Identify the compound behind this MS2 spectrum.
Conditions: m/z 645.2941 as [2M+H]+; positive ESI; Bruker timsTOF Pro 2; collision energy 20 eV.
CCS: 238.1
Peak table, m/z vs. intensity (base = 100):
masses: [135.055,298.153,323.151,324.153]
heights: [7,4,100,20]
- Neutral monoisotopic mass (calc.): 322.1430
- Composition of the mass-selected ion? C36H37N8O4+
- Main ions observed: 323.151 C18H19N4O2+; 135.055 C7H7N2O+
- Peak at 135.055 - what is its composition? C7H7N2O+
- What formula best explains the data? C18H18N4O2
- What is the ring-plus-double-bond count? 12
- Groups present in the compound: amide; benzene ring; pyrimidine
- 2D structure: Cc1coc(-c2cc(NC(=O)CCc3ccncn3)ccc2C)n1
